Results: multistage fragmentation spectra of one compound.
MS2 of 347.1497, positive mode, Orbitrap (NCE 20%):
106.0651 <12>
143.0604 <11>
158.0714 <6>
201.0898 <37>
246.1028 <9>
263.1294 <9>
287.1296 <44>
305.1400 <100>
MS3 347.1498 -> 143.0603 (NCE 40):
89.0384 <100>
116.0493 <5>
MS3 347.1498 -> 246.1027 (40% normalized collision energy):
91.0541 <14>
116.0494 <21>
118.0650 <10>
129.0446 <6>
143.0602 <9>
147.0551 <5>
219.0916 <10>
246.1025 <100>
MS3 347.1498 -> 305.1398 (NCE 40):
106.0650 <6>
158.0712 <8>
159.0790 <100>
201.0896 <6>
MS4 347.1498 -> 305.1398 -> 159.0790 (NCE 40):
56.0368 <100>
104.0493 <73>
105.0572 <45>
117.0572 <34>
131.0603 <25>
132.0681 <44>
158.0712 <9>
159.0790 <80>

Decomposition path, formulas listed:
C20H19N4O2+ -(C11H12N2O2)-> C9H7N2+
C20H19N4O2+ -(C4H7NO2)-> C16H12N3+
C20H19N4O2+ -(C2H2O)-> C18H17N4O+ -(C9H8NO)-> C9H9N3+
{"adduct": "[M+H]+", "formula": "C20H18N4O2", "smiles": "CC(=O)N1c2nc(-c3ccccc3)cn2N(C(C)=O)C1c1ccccc1"}
